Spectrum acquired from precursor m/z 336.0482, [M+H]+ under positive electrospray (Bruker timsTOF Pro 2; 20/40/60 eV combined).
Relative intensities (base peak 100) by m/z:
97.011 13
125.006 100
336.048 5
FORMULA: C14H13N3O3S2
RDBE: 10
SMILES: Cc1cscc1-c1nc(-c2cccc(NS(C)(=O)=O)c2)no1
